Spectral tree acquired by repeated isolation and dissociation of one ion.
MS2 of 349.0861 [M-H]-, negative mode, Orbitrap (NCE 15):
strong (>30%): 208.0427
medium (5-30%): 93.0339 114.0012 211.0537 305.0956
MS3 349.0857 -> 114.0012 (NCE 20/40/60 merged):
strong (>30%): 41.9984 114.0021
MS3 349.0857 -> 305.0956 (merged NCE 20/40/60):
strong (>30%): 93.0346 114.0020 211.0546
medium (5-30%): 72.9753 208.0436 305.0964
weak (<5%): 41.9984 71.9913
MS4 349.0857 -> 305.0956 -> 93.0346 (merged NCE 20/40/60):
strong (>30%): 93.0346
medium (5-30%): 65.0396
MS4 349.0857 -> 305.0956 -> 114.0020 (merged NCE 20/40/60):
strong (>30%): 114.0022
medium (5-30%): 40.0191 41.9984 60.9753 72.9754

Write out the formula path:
C16H17N2O5S- -(C12H13NO4)-> C4H4NOS-
C16H17N2O5S- -(CO2)-> C15H17N2O3S- -(C9H12N2O2S)-> C6H5O-
C16H17N2O5S- -(CO2)-> C15H17N2O3S- -(C11H13NO2)-> C4H4NOS-
- Determine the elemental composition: C16H18N2O5S
- Identify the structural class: Carboxylic acids and derivatives
- Predicted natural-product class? Amino acids and Peptides / β-lactams / Penicillins
- Canonical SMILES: c1ccc(OCC(=O)NC2C(=O)N3C2SC(C)(C)C3C(=O)O)cc1
- Name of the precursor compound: penicillin v
- In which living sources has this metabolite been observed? Sarocladium strictum
